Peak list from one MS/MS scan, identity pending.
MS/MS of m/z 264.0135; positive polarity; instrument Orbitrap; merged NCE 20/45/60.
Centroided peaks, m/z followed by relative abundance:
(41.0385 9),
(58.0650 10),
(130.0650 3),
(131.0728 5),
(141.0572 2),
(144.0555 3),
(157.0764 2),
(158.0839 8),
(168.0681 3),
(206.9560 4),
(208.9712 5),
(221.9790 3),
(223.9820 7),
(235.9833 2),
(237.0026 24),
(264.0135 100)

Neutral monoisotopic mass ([M+H]+): 264.0135 - 1.0073 = 263.0062 Da
The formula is C11H10BrN3 (+1.6 ppm, RDBE 8).
Subformula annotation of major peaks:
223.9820 C8H7BrN3+, loss of C3H4
208.9712 C8H6BrN2+, loss of C3H5N
206.9560 C8H4BrN2+, loss of C3H7N
58.0650 C3H8N+, loss of C8H3BrN2
41.0385 C3H5+, loss of C8H6BrN3
Possible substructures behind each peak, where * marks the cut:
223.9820 *Nc1ncnc2ccc(Br)cc12
208.9712 *c1ncnc2ccc(Br)cc12
206.9560 *c1ncnc2ccc(Br)cc12
58.0650 *NCC=C
Structural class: Diazanaphthalenes / Benzodiazines
Compound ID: SMER28; molecular formula C11H10BrN3; SMILES C=CCNc1ncnc2ccc(Br)cc12
